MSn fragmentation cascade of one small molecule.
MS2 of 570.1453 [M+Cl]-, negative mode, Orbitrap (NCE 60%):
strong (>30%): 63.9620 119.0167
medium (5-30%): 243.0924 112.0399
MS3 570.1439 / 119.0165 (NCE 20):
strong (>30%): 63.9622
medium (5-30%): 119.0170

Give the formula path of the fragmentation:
C23H29ClF4N3O5S-, minus C19H22ClF4N3O3 gives C4H7O2S-
1. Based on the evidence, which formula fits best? C23H29F4N3O5S
2. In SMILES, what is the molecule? CCC(NC(=O)C(CS(=O)(=O)CC1CC1)NC(c1ccc(F)cc1)C(F)(F)F)C(=O)C(=O)NC1CC1
